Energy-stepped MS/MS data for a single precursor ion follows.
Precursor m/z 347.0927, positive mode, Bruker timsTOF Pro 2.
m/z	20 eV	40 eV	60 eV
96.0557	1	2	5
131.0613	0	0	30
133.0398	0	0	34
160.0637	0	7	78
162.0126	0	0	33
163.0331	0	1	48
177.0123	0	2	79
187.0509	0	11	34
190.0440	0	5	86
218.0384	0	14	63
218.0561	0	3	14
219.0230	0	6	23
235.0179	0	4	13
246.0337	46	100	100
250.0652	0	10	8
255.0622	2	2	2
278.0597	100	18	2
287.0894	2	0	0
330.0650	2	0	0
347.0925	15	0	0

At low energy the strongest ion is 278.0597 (C12H12N3O3S+), but at high energy 246.0337 (C11H8N3O2S+) outgrows it.
Question: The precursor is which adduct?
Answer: [M+H]+
Question: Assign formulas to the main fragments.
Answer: 278.0597 C12H12N3O3S+; 246.0337 C11H8N3O2S+; 235.0179 C10H7N2O3S+; 219.0230 C10H7N2O2S+; 218.0561 C10H8N3O3+; 218.0384 C10H8N3OS+; 190.0440 C9H8N3S+; 177.0123 C8H5N2OS+
Question: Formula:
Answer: C14H14N6O3S
Question: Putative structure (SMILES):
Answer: COC(=O)c1cc(C)nc2nc(SCCn3cncn3)[nH]c(=O)c12
